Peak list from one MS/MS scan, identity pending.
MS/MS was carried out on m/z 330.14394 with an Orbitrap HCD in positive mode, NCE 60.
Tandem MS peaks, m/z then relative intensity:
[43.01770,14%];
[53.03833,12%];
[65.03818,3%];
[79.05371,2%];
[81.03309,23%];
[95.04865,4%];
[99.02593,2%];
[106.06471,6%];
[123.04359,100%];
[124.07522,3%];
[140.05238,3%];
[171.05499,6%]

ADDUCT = [M+H]+
FORMULA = C17H19N3O4
SMILES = Cc1cc(C(=O)N2CCN(C(=O)c3ncccc3O)CC2)c(C)o1
